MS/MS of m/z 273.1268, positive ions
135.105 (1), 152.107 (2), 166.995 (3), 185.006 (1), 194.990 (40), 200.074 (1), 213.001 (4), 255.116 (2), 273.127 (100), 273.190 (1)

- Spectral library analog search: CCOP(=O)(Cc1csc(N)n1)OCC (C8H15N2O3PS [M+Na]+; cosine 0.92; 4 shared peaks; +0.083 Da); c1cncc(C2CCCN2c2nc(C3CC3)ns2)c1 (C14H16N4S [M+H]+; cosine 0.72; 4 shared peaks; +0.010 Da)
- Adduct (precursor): [M+H]+
- What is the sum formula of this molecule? C12H20N2O3S
- Resolved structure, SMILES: CC(O)CNS(=O)(=O)c1ccc(C(C)(C)C)nc1
- MS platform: Orbitrap ID-X
- Energy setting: NCE 20%
